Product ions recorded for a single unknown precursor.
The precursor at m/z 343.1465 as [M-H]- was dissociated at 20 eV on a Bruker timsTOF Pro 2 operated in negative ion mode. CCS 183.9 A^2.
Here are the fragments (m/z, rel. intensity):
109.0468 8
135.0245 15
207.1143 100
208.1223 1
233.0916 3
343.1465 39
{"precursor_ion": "C19H20FN2O3-", "formula": "C19H21FN2O3", "smiles": "COc1ccc(C(=O)NCCNC(=O)Cc2ccc(F)cc2)c(C)c1"}
